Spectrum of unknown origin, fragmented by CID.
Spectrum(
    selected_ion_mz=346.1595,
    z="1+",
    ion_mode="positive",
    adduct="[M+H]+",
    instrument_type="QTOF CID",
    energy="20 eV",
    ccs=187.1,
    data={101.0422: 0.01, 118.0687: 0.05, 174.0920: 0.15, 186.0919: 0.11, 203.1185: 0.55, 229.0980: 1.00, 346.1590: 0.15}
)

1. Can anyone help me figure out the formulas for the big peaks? 229.0980 C13H13N2O2+, 203.1185 C12H15N2O+, 186.0919 C12H12NO+, 174.0920 C11H12NO+, 118.0687 C5H12NS+
2. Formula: C18H23N3O2S
3. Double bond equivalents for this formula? 9
4. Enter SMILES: Cc1ccc(-c2nc(CCNC(=O)NC3CCSCC3)co2)cc1
5. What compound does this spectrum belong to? 3-{2-[2-(4-methylphenyl)-1,3-oxazol-4-yl]ethyl}-1-(thian-4-yl)urea
